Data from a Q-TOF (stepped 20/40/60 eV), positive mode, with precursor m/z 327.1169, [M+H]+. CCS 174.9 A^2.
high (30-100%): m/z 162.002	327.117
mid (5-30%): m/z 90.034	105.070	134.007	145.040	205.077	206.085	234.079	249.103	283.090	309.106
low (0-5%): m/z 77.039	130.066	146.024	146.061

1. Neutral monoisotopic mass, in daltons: 326.1089
2. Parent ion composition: C18H19N2O2S+
3. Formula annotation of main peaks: 283.090 C16H15N2OS+, 234.079 C15H10N2O+, 162.002 C8H4NOS+
4. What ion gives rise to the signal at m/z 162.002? C8H4NOS+
5. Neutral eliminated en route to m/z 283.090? C2H4O
6. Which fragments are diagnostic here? 77.039 = phenyl
7. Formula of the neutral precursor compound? C18H18N2O2S
8. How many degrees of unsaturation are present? 11
9. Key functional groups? alcohol, thioether, benzene ring, pyrimidine
10. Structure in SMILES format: Cc1cccc(-n2c(SCCO)nc3ccccc3c2=O)c1C
11. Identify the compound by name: 3-(2,3-dimethylphenyl)-2-[(2-hydroxyethyl)sulfanyl]-3,4-dihydroquinazolin-4-one
